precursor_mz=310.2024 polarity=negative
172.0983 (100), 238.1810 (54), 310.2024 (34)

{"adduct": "[M-H]-", "formula": "C17H29NO4", "fragments": "238.1810 C14H24NO2-, 172.0983 C8H14NO3-", "groups": "carboxylic acid; amide", "smiles": "CC1CCCC(CC(=O)N(CCC(=O)O)C2CCOCC2)C1", "name": "3-[2-(3-methylcyclohexyl)-N-(oxan-4-yl)acetamido]propanoic acid", "instrument": "Bruker timsTOF Pro 2", "collision_energy": "20 eV", "ccs": "193.0"}
